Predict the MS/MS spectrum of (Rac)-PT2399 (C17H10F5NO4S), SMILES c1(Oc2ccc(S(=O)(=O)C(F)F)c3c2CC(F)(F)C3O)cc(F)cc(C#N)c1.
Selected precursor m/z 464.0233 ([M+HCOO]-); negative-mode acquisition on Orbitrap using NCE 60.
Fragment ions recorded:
intense (>30%): m/z 136.0204 [C7H3FNO-]
moderate (5-30%): m/z 163.0200 [C9H4FO2-] 244.0397 264.0456 284.0517 [C16H8F2NO2-] 236.0511 282.0363 [C16H6F2NO2-]
faint (<5%): m/z 262.0501 216.0448 347.0063 145.0293 263.0370
